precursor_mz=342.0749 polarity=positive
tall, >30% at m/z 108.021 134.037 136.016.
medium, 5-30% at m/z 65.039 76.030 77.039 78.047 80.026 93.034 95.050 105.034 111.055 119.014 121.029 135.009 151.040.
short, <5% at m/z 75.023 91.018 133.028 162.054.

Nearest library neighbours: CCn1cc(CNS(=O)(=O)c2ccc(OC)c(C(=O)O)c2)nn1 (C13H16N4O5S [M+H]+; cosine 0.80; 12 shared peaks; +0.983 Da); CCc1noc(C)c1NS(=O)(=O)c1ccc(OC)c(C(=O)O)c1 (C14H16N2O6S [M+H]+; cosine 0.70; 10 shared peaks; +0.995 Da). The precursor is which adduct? [M+H]+. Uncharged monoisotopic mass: 341.0682. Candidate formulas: C22H12FNS (+0.5 ppm), C14H8FN7O3 (+1.1 ppm), C13H15N3O6S (-1.6 ppm), C13H12F5NO4 (-3.0 ppm), C11H20NO7PS (-6.4 ppm); 93 CHNOPSFCl formulas within 10 ppm. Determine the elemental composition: C13H15N3O6S. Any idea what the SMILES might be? COc1cc(S(=O)(=O)NCCc2nc(C)no2)ccc1C(=O)O. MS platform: Bruker timsTOF Pro 2. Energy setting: 60 eV. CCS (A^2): 179.4.
